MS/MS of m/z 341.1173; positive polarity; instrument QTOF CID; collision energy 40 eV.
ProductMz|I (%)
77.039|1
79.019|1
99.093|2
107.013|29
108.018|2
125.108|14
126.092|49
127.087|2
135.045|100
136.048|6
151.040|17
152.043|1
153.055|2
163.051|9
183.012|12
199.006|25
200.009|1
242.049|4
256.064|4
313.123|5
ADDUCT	[M+H]+
NEUTRAL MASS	340.1093
CANDIDATE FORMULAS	C23H16O3 (+0.2 ppm), C15H20N2O5S (+2.1 ppm), C10H21ClN6O3S (+4.7 ppm), C11H13F5N6O (+8.6 ppm); 83 CHNOPSFCl formulas within 10 ppm
FORMULA	C15H20N2O5S
SMILES	O1CCOc2ccc(S(=O)(=O)N3CCN(C)C(=O)C3(C)C)cc21
